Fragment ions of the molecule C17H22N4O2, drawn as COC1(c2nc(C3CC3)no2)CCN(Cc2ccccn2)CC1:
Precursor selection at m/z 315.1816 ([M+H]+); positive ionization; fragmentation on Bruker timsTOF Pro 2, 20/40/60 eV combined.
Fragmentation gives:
abundant (over 30%): 121.076; 315.182. less abundant (5 to 30%): 92.050; 93.057; 94.065; 163.087; 173.108; 283.156.
Ion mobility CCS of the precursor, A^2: 179.0
